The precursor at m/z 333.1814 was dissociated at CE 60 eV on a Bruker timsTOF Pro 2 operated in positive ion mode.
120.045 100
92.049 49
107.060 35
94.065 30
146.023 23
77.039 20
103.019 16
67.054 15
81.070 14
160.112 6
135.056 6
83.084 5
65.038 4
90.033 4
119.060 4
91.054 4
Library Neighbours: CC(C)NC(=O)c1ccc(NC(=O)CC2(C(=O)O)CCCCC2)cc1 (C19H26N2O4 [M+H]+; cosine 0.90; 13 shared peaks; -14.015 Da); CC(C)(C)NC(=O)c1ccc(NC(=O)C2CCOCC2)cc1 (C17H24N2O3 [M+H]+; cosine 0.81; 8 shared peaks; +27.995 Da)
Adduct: [M+H]+
Formula: C18H24N2O4
Smiles: CC(C)NC(=O)c1ccc(NC(=O)CC2(C(=O)O)CCCC2)cc1
